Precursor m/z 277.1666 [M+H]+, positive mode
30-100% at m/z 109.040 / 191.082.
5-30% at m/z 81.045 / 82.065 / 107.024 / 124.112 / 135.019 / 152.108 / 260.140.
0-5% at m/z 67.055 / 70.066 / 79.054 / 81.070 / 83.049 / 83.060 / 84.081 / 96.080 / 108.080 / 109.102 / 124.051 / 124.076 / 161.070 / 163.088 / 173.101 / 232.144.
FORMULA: C14H20N4O2
SMILES: NC(=O)c1cc(NC(=O)C2CCCNC2C2CC2)c[nH]1
NAME: (2R,3R)-N-(5-carbamoyl-1H-pyrrol-3-yl)-2-cyclopropylpiperidine-3-carboxamide
INSTRUMENT: Bruker timsTOF Pro 2
COLLISION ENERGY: 40 eV
CCS: 173.4
